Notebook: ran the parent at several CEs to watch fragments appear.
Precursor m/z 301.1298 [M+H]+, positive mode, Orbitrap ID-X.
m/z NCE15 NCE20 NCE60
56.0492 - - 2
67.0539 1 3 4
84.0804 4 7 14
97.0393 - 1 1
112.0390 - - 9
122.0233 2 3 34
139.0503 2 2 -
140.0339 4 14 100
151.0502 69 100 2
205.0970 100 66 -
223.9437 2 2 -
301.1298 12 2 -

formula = C15H16N4O3
smiles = n1ccncc1OC1CCN(C(=O)c2ccc[nH]c2=O)CC1
